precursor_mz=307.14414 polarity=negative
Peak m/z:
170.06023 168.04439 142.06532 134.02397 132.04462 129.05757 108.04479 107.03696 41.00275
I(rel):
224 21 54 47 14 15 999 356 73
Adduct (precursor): [M-H]-. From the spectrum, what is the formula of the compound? C19H20N2O2. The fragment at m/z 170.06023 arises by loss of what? C8H11NO. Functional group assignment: amide; benzene ring; indole. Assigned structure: CCOc1ccccc1NC(=O)CCc1cccc2[nH]ccc12. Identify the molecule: N-(2-ETHOXYPHENYL)-3-(1H-INDOL-4-YL)PROPANAMIDE. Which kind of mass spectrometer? Orbitrap ID-X. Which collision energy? 60% (normalized).
